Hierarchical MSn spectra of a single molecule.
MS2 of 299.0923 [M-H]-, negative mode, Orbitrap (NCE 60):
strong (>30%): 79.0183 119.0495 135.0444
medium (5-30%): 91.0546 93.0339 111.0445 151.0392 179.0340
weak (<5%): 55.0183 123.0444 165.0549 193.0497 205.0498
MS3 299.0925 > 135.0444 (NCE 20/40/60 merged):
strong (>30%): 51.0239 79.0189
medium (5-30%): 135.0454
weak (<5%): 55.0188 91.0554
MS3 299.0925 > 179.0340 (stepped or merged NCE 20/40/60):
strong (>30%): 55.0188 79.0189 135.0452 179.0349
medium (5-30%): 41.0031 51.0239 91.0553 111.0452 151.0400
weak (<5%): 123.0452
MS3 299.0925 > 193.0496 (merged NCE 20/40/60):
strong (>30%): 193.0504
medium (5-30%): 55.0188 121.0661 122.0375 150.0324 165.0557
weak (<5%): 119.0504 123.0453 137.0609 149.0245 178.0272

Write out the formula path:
C17H15O5- -(C9H8O3)-> C8H7O2-
C17H15O5- -(C8H8O)-> C9H7O4-
C17H15O5- -(C7H6O)-> C10H9O4-
FORMULA: C17H16O5
CLASS: Flavans
SMILES: Cc1c(O)c(C)c2c(c1O)C(=O)CC(c1ccc(O)cc1)O2
NAME: Farrerol
